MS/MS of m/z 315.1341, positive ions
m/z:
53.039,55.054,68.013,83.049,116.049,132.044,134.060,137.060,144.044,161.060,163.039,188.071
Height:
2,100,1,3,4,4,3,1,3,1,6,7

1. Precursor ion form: [M+H]+
2. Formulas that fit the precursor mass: C9H20ClFN6O3 (-0.4 ppm), C17H18N2O4 (+0.5 ppm), C11H24Cl2N4O2 (-2.6 ppm), C14H19FN2O5 (-3.1 ppm), C18H14N6 (-3.7 ppm); 24 CHNOPSFCl formulas within 5 ppm
3. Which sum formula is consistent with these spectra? C17H18N2O4
4. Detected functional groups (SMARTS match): amide; benzene ring
5. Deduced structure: O=C(NCc1cc(-c2ccc3c(c2)OCCO3)on1)C1CCC1
6. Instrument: Orbitrap ID-X
7. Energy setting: NCE 60
